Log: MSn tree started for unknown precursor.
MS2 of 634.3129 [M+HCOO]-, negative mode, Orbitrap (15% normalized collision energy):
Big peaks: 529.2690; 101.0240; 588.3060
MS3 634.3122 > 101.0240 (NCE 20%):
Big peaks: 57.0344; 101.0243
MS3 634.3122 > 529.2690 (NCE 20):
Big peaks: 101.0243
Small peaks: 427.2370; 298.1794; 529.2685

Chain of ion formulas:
C35H44N3O8- -(C3H7NO3)-> C32H37N2O5-
{"formula": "C34H43N3O6", "smiles": "CC(=O)NC1CC(=O)C23C(=O)NC(Cc4c[nH]c5ccccc45)C2C(C)=C(C)C(O)C3C=CCC(C)C=C(C)C(O)C1O"}
